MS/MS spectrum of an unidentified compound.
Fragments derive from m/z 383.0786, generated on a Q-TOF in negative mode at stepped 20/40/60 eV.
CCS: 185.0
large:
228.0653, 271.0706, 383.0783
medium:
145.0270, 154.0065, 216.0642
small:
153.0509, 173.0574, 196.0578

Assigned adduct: [M-H]-. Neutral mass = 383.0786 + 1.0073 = 384.0859 Da.
Of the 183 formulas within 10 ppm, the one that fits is C18H16ClF3N2O2 (+1.7 ppm, RDBE 10).
Main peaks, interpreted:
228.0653 C11H9F3NO-, loss of C7H6ClNO
216.0642 C10H9F3NO-, loss of C8H6ClNO
154.0065 C7H5ClNO-, loss of C11H10F3NO
145.0270 C7H4F3-, loss of C11H11ClN2O2
Substructures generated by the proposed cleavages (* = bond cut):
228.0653 *CCC(=O)NCc1cccc(C(F)(F)F)c1
216.0642 *CC(=O)NCc1cccc(C(F)(F)F)c1
154.0065 *NC(=O)c1ccccc1Cl
145.0270 *c1cccc(C(F)(F)F)c1
This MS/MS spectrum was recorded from O=C(CCNC(=O)c1ccccc1Cl)NCc1cccc(C(F)(F)F)c1, which has the formula C18H16ClF3N2O2.
